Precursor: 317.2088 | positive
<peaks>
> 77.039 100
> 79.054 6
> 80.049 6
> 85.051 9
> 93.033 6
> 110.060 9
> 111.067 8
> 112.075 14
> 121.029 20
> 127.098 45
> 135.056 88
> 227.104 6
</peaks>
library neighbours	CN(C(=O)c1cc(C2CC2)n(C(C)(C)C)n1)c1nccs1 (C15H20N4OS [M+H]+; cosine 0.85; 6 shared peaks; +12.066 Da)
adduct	[M+H]+
candidate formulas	C16H24N6O (+1.2 ppm), C20H28O3 (-7.3 ppm), C13H28N6OS (-9.5 ppm), C16H29FN2OS (+9.7 ppm); 17 CHNOPSFCl formulas within 10 ppm
formula	C16H24N6O
fragments	135.056 C7H7N2O+; 127.098 C5H11N4+; 121.029 C5H3N3O+; 111.067 C4H7N4+; 85.051 C2H5N4+
smiles	CC(C)c1nnc(NC(=O)c2cc(C3CC3)n(C(C)(C)C)n2)[nH]1
instrument	Bruker timsTOF Pro 2
collision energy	60 eV
ccs	186.1
